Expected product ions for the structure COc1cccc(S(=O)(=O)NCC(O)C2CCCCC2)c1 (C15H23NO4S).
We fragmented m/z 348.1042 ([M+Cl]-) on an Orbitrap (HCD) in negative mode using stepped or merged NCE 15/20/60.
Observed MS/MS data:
big peaks: 312.1277 [C15H22NO4S-]	186.0219
mid-size peaks: 171.0113	348.1046
small peaks: 122.0606	63.9618 [O2S-]	123.0444
